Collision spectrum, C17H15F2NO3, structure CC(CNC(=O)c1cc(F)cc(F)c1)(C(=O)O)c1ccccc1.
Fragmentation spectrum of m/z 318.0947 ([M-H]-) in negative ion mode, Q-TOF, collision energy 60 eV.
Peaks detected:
73.008 : 0.13 [C6H-] | 93.015 : 1.00 [C6H2F-] | 113.021 : 0.58 [C6H3F2-]
